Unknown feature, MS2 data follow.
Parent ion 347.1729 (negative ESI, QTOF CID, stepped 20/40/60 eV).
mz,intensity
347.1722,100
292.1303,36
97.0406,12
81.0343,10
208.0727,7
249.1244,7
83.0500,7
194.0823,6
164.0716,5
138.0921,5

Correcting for [M-H]-, the parent compound comes out at 347.1729 + 1.0073 = 348.1802 Da.
Formula: C17H24N4O4, +1.2 ppm, RDBE 8 (one of 38 candidates at 10 ppm).
Candidate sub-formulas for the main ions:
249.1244 C13H17N2O3-, loss of C4H6N2O
208.0727 C9H10N3O3-, loss of C8H13NO
194.0823 C10H12NO3-, loss of C7H11N3O
164.0716 C9H10NO2-, loss of C8H13N3O2
138.0921 C8H12NO-, loss of C9H11N3O3
97.0406 C4H5N2O-, loss of C13H18N2O3
81.0343 C5H5O-, loss of C12H18N4O3
This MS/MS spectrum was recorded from CCc1noc(CC)c1CC(=O)NC1COCC1Oc1cnn(C)c1, which has the formula C17H24N4O4.
